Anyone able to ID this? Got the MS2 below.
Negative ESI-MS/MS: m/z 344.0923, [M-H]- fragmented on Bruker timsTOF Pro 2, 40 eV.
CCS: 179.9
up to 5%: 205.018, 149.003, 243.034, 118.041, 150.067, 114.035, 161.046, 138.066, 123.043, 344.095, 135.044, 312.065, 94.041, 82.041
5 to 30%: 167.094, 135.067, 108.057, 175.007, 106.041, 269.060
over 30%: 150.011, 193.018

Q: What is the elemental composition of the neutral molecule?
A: C16H16ClN5O2
Q: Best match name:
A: 6-chloro-2-[(2S,4R)-4-methoxy-2-(1H-1,2,4-triazol-5-yl)pyrrolidine-1-carbonyl]-1H-indole
Q: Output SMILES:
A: COC1CC(c2ncn[nH]2)N(C(=O)c2cc3ccc(Cl)cc3[nH]2)C1
